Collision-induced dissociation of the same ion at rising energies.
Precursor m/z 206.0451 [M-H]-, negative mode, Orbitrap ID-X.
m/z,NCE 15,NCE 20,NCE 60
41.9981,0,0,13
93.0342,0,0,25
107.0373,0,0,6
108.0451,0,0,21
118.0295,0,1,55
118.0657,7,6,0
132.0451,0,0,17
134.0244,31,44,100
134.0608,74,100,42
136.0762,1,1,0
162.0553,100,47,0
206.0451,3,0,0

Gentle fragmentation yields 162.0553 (C9H8NO2-) as the main ion, while stronger fragmentation makes 134.0244 (C7H4NO2-) the main ion.
Fragments	162.0553 C9H8NO2-; 134.0608 C8H8NO-; 134.0244 C7H4NO2-; 132.0451 C8H6NO-; 118.0295 C7H4NO-; 108.0451 C6H6NO-; 41.9981 CNO-
Formula	C10H9NO4
Smiles	CC(C(=O)O)n1c(=O)oc2ccccc21
